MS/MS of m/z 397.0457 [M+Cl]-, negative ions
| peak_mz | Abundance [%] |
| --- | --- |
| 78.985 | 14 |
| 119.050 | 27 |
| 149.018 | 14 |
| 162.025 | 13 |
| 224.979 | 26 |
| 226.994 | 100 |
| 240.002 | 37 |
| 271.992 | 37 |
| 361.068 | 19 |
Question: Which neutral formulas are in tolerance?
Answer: C12H21F2O6PS (-0.4 ppm), C25H14OS (-0.7 ppm), C17H18N2O3S2 (+1.1 ppm); 70 CHNOPSFCl formulas within 5 ppm
Question: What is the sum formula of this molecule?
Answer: C17H18N2O3S2
Question: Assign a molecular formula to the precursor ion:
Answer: C17H18ClN2O3S2-
Question: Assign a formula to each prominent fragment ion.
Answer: 361.068 C17H17N2O3S2-, 162.025 C8H6N2S-, 149.018 C7H5N2S-, 119.050 C8H7O-, 78.985 CH3O2S-
Question: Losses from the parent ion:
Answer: ClH (hydrogen chloride) to 361.068
Question: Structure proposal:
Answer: COc1ccc(CCNc2nc3c(S(C)(=O)=O)cccc3s2)cc1
Question: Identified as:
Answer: 4-methanesulfonyl-N-[2-(4-methoxyphenyl)ethyl]-1,3-benzothiazol-2-amine
Question: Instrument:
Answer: Orbitrap ID-X
Question: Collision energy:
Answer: NCE 60%
